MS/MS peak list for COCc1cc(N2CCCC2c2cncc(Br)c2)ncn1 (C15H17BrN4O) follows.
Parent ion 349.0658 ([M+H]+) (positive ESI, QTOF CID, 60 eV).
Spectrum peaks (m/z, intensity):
93.045 25
94.053 14
116.050 15
117.057 17
121.064 100
128.050 13
129.058 38
130.065 82
131.073 18
142.053 19
155.945 41
183.079 14
194.968 61
195.975 32
207.976 44
209.992 18
210.103 14
220.971 32
225.002 44
249.003 16
